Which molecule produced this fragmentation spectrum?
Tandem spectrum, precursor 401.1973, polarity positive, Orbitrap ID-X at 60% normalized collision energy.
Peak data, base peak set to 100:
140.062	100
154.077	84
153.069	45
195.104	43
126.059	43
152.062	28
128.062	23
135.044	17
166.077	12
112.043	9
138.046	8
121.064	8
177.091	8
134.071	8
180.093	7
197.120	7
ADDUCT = [M+H]+
FORMULA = C21H25FN4O3
RDBE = 11
GROUPS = amide, benzene ring, piperazine, pyrimidine, aryl fluoride
SMILES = Cc1ncnc(N2CCN(C(=O)COc3cccc4c3OC(C)(C)C4)CC2)c1F
